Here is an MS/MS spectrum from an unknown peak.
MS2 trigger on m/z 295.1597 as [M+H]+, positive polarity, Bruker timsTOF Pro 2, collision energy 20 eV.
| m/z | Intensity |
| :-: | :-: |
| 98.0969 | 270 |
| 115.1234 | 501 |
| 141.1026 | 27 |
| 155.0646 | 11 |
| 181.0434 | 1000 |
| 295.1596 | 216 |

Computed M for [M+H]+: 295.1597 - 1.0073 = 294.1524
Q: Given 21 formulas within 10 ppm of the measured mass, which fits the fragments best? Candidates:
C11H23FN4O2S -0.5 ppm, 45%
C12H27N2O2PS -2.3 ppm, 45%
C14H22N4OS +3.4 ppm, 100%
C13H24ClFN2O2 +4.7 ppm, 99%
C12H24FN2O3P +5.3 ppm, 99%
Rather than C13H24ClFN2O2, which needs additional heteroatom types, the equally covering C14H22N4OS is selected (+3.4 ppm, RDBE 6).
The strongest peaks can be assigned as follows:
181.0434 C8H9N2OS+, loss of C6H14N2
115.1234 C6H15N2+, loss of C8H8N2OS
98.0969 C6H12N+, loss of C8H11N3OS
The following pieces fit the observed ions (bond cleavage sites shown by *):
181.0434 *C(=O)Nc1ccc(SCC)nc1
115.1234 *NC1CCN(C)CC1
98.0969 *C1CCN(C)CC1
Answer: C14H22N4OS, CCSc1ccc(NC(=O)NC2CCN(C)CC2)cn1
